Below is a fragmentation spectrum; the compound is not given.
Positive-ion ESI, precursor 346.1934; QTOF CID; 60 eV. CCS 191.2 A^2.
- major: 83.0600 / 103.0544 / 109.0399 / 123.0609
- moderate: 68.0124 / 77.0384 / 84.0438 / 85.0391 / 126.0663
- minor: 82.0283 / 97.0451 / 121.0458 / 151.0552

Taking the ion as [M+H]+, the neutral mass is 346.1934 - 1.0073 = 345.1861 Da.
Got 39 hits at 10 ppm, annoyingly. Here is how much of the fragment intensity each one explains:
C16H25F2N3O3 -0.8 ppm, 100%
C19H24FN3O2 +2.5 ppm, 100%
C12H21F2N9O +7.0 ppm, 100%
C16H25F2N3O3 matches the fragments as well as C19H24FN3O2; still, the formula is C19H24FN3O2 (+2.5 ppm, RDBE 9).
My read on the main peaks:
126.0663 C5H8N3O+, loss of C14H17FO
123.0609 C8H8F+, loss of C11H17N3O2
109.0399 C5H5N2O+, loss of C14H20FNO
103.0544 C8H7+, loss of C11H18FN3O2
84.0438 C4H6NO+, loss of C15H19FN2O
83.0600 C4H7N2+, loss of C15H18FNO2
77.0384 C6H5+, loss of C13H20FN3O2; phenyl
Observed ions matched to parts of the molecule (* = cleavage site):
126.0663 *NC(=O)c1cnn(*)c1C
109.0399 *C(=O)c1cnn(*)c1C
83.0600 *c1cnn(*)c1C
Structure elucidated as c1(C)c(C(=O)NC2c3cccc(F)c3OC2C)cnn1C(CC)CC; its formula is C19H24FN3O2.
